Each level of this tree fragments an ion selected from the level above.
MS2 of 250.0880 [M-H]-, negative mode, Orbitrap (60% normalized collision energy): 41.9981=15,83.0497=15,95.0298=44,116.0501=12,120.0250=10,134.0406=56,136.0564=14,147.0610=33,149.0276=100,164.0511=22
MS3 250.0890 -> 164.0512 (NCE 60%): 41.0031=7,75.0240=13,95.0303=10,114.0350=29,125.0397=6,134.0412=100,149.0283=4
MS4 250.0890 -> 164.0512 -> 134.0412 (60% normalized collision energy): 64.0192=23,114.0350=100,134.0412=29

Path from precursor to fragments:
C13H13FNO3- -(C4H6O2)-> C9H7FNO- -(CH2O)-> C8H5FN-
FORMULA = C13H14FNO3
SMILES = CN(Cc1ccc(F)cc1)C(=O)C1(C(=O)O)CC1
